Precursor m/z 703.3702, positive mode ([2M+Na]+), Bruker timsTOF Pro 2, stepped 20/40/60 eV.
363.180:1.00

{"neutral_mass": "340.1899", "formula": "C19H24N4O2"}
